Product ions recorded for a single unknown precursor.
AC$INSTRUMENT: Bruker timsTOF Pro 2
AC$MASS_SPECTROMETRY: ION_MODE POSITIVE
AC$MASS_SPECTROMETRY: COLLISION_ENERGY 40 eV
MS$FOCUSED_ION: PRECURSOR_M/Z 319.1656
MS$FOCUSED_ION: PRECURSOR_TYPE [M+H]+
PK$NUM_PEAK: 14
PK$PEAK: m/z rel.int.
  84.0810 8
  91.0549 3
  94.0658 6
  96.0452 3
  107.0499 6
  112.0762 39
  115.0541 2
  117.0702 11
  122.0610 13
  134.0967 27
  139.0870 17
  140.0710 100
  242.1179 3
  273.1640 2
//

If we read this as [M+H]+, the neutral should be 319.1656 - 1.0073 = 318.1583 Da.
Taking C17H22N2O4 from the 33 candidates at 10 ppm (+1.2 ppm error, RDBE 8).
Explained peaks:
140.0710 C7H10NO2+, loss of C10H13NO2
139.0870 C7H11N2O+, loss of C10H12O3
134.0967 C9H12N+, loss of C8H11NO4
122.0610 C7H8NO+, loss of C10H15NO3
117.0702 C9H9+, loss of C8H14N2O4
112.0762 C6H10NO+, loss of C11H13NO3
107.0499 C7H7O+, loss of C10H16N2O3
94.0658 C6H8N+, loss of C11H15NO4
84.0810 C5H10N+, loss of C12H13NO4; tetrahydropyridinium (piperidine type)
Pretty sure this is 2-methyl-3-[(1-methyl-2-oxopiperidin-4-yl)formamido]-2-phenylpropanoic acid, C17H22N2O4, SMILES CN1CCC(C(=O)NCC(C)(C(=O)O)c2ccccc2)CC1=O.
